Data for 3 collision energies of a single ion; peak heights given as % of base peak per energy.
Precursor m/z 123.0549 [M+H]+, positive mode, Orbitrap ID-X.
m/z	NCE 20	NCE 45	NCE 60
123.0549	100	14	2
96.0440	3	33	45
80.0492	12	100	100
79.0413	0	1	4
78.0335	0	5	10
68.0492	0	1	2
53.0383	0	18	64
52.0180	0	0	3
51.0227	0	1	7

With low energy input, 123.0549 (C6H7N2O+) is the prominent product ion; with high energy input, 80.0492 (C5H6N+) is.
What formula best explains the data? C6H6N2O. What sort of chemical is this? Organoheterocyclic compounds > Pyridines and derivatives > Pyridinecarboxylic acids and derivatives. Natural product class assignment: Alkaloids; Nicotinic acid alkaloids; Pyridine alkaloids. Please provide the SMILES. NC(=O)c1cccnc1. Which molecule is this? nicotinamide. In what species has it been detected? Homo sapiens, Crocus sativus, Mus musculus and 3 more.
